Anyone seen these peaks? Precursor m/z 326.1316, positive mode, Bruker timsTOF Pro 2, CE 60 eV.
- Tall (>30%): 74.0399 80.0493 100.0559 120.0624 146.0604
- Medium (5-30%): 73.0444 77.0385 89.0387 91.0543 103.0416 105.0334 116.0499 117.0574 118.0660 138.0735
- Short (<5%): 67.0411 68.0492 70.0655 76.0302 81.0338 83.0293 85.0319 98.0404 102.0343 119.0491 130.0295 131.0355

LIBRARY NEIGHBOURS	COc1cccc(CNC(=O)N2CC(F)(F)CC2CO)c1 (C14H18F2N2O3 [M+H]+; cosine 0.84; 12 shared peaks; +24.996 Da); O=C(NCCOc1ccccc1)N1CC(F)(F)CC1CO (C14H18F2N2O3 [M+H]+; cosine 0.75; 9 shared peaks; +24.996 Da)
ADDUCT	[M+H]+
FORMULA	C15H17F2N3O3
DIAGNOSTIC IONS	91.0543 = benzyl/tropylium, 77.0385 = phenyl
SMILES	COc1cc(CNC(=O)N2CC(F)(F)CC2CO)ccc1C#N
